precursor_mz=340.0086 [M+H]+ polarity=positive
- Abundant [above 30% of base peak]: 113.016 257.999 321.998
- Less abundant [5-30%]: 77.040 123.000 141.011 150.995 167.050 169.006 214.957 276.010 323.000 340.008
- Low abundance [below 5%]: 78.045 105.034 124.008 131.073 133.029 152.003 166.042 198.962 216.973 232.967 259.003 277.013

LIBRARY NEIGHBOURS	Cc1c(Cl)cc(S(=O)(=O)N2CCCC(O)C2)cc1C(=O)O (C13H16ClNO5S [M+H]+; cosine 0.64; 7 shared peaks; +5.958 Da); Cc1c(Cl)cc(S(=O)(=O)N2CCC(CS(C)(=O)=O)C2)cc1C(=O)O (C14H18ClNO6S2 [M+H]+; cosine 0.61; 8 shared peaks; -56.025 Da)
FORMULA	C11H14ClNO5S2
DIAGNOSTIC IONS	77.040 = phenyl
SMILES	Cc1c(C(=O)O)cc(Cl)cc1S(=O)(=O)NCC[S+](C)[O-]
NAME	5-chloro-3-[(2-methanesulfinylethyl)sulfamoyl]-2-methylbenzoic acid
INSTRUMENT	Bruker timsTOF Pro 2
COLLISION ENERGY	20/40/60 eV combined
CCS	174.0
